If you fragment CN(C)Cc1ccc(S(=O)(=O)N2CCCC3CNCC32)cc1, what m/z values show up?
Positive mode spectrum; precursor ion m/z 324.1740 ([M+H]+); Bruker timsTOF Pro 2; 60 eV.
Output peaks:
> 30 %	84.080 [C5H10N+] / 91.055 [C7H7+] / 94.065 [C6H8N+] / 95.060 [C5H7N2+] / 96.081 [C6H10N+] / 123.092 [C7H11N2+]
5–30 %	68.049 [C4H6N+] / 77.039 [C6H5+] / 80.049 [C5H6N+] / 81.057 [C5H7N+] / 81.070 [C6H9+] / 82.065 [C5H8N+] / 89.039 [C7H5+] / 95.072 [C6H9N+] / 106.065 [C7H8N+] / 107.049 / 108.081 [C7H10N+] / 110.097 [C7H12N+] / 119.073 [C8H9N+] / 125.106 [C7H13N2+]
